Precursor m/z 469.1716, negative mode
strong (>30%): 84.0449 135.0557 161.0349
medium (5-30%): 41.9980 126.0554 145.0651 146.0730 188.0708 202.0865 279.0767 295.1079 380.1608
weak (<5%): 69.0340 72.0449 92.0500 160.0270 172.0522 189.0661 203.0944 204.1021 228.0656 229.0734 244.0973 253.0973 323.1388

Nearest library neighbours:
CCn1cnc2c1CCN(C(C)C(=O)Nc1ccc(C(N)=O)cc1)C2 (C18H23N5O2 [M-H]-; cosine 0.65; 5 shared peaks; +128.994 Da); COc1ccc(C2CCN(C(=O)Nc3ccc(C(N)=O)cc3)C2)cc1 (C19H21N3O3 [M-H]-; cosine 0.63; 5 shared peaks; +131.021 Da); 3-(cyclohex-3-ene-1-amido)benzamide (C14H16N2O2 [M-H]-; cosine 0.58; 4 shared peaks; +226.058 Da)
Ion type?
[M+HCOO]-
What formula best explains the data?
C22H24N4O5
Fragmentation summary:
161.0349 C8H5N2O2-; 135.0557 C7H7N2O-; 84.0449 C4H6NO-
Which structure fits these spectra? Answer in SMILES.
C1(c2ccc(OC)cc2)C(C(=O)Nc2cccc(C(=O)NC(N)=O)c2)CCC(=O)N1C
MS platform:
Orbitrap ID-X
Collision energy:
NCE 60
